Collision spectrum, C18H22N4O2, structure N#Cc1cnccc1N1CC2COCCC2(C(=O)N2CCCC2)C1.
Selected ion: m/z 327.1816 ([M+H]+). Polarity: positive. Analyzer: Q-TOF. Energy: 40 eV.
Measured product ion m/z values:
84.0815 100 <C5H10N+>; 98.0604 9 <C5H8NO+>; 120.0559 6 <C6H6N3+>; 132.0560 42 <C7H6N3+>; 170.0719 3 <C10H8N3+>; 184.0876 3 <C11H10N3+>; 198.1030 11 <C12H12N3+>; 208.1338 3 <C12H18NO2+>; 228.1137 39 <C13H14N3O+>; 327.1822 79 <C18H23N4O2+>
CCS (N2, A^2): 182.2
